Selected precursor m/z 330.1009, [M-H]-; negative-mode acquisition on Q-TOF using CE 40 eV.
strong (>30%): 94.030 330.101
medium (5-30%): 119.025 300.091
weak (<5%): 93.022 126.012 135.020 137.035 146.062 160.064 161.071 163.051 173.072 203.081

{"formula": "C17H18ClN3O2", "smiles": "O=C(NC1CCCN(c2ccccc2Cl)C1)c1ccc(O)nc1", "name": "N-[1-(2-chlorophenyl)piperidin-3-yl]-6-hydroxypyridine-3-carboxamide"}
